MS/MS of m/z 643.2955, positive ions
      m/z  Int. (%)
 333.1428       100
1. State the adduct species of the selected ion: [2M+Na]+
2. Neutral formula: C15H22N2O5
3. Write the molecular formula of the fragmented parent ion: C30H44N4NaO10+
4. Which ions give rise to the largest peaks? 333.1428 C15H22N2NaO5+
5. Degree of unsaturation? 6
6. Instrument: Bruker timsTOF Pro 2
7. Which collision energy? 40 eV
8. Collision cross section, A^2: 250.6
